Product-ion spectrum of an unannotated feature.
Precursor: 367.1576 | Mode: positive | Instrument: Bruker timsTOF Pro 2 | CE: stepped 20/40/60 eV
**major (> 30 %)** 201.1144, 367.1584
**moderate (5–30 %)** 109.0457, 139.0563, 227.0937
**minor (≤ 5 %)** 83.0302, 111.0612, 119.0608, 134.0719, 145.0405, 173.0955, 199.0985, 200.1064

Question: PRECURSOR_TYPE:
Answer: [M+H]+
Question: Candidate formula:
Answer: C20H19FN4O2
Question: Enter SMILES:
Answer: N(C(=O)Cc1cc(F)ccc1OC)c1cccc(-c2nc(C3CC3)n[nH]2)c1
